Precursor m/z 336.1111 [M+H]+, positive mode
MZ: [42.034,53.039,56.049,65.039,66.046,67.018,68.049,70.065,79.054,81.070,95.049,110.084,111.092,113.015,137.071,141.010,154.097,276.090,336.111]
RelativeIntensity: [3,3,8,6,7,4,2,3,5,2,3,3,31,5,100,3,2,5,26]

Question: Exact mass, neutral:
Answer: 335.1037
Question: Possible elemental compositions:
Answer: C16H18ClN3O3 (+0.5 ppm), C12H22ClF3NO2P (+2.8 ppm), C12H19F2N5S2 (-3.5 ppm); 35 CHNOPSFCl formulas within 5 ppm
Question: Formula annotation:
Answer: C16H18ClN3O3
Question: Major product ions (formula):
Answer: 276.090 C14H15ClN3O+, 137.071 C7H9N2O+, 113.015 C6H6Cl+, 111.092 C6H11N2+, 79.054 C6H7+
Question: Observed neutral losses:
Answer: C2H4O2 (acetic acid) to 276.090
Question: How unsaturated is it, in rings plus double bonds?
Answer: 9
Question: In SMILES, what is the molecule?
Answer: Cc1nn(C)c(C)c1C(=O)NC(CC(=O)O)c1cccc(Cl)c1
Question: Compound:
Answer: 3-(3-chlorophenyl)-3-[(1,3,5-trimethyl-1H-pyrazol-4-yl)formamido]propanoic acid
Question: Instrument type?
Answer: Orbitrap ID-X, MSn scans merged into one pseudo-MS2
Question: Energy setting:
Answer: NCE 20/30/40/60 merged
